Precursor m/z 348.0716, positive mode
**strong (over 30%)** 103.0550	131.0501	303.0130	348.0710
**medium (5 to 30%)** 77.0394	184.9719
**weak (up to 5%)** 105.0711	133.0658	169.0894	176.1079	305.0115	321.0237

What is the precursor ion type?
[M+H]+
Q: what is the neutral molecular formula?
C16H18BrN3O
Diagnostic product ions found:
77.0394 = phenyl
What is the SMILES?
CN(C)C(=O)c1cccc(CCNc2ncccc2Br)c1
Instrument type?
Bruker timsTOF Pro 2
Which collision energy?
stepped 20/40/60 eV
Collision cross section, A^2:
168.1
